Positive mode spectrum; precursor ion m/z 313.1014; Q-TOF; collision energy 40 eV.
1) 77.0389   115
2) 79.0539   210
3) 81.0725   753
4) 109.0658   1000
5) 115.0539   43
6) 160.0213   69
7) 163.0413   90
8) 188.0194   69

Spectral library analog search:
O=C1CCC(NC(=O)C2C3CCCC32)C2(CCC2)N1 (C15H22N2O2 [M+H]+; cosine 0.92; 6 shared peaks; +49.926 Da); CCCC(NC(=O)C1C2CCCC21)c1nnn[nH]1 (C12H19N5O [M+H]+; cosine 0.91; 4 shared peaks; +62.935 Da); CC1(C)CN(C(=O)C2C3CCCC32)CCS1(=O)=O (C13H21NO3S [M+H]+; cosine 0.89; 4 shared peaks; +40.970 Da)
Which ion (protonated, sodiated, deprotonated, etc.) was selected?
[M+H-H2O]+
Possible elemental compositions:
C17H16ClFN4 (-0.2 ppm), C17H18N2O3S (+2.7 ppm), C17H15FN2O4 (+9.4 ppm); 75 CHNOPSFCl formulas within 10 ppm
What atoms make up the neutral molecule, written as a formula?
C17H18N2O3S
Which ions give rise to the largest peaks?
160.0213 C9H6NS+, 109.0658 C7H9O+, 79.0539 C6H7+, 77.0389 C6H5+
How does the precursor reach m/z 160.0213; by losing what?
C8H11NO2
Annotated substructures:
carboxylic acid, amide, benzene ring
Structural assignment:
OC(=O)C1CCCCC1NC(=O)c1cc(-c2ccccc2)ns1
Exam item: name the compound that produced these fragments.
rac-(1R,2S)-2-(3-phenyl-1,2-thiazole-5-amido)cyclohexane-1-carboxylic acid
